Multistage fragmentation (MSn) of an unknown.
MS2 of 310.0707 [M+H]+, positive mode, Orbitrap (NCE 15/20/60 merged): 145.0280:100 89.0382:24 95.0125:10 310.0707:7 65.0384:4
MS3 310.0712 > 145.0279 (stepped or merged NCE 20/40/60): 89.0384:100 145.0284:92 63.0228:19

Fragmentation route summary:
C17H12NO5+ -(C8H7NO3)-> C9H5O2+
formula: C17H11NO5
smiles: c1ccoc1-c1cc(COC(=O)c2cc3ccccc3o2)no1
